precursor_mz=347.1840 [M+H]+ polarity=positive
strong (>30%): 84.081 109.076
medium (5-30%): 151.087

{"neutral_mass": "346.1753", "candidate_formulas": "C9H28ClN8O2P (+1.7 ppm), C16H22N6O3 (+4.0 ppm), C12H28ClFN4O4 (-4.6 ppm), C13H23F5N4O (-7.2 ppm); 48 CHNOPSFCl formulas within 10 ppm", "formula": "C16H22N6O3", "fragments": "151.087 C8H11N2O+, 109.076 C6H9N2+, 84.081 C5H10N+", "diagnostic_ions": "84.081 = tetrahydropyridinium (piperidine type)", "rdbe": "9", "smiles": "Cc1nn(C)cc1CCC(=O)N1CCCC(n2cc(C(=O)O)nn2)C1", "instrument": "Bruker timsTOF Pro 2", "collision_energy": "40 eV"}
